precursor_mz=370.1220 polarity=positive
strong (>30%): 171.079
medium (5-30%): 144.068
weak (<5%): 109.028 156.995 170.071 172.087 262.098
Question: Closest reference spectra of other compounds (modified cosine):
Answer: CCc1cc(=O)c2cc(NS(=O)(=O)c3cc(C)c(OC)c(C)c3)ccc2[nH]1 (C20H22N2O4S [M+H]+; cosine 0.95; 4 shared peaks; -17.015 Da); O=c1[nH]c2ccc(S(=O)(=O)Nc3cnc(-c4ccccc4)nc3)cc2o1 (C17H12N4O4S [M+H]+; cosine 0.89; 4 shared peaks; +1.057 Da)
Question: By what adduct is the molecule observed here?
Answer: [M+H]+
Question: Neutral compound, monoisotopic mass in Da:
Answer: 369.1147
Question: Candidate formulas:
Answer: C19H19N3O3S (0.0 ppm), C13H18F3N3O6 (-0.1 ppm), C12H19N9OS2 (-1.8 ppm), C8H19ClF3N7O4 (+2.2 ppm), C13H20N7O2PS (+2.8 ppm); 54 CHNOPSFCl formulas within 5 ppm
Question: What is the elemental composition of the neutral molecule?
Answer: C19H19N3O3S
Question: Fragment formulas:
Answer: 170.071 C10H8N3+
Question: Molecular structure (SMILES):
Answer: CCCOc1ccc(S(=O)(=O)Nc2cccc(-c3cccnc3)n2)cc1
Question: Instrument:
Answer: Orbitrap ID-X
Question: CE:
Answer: NCE 45%
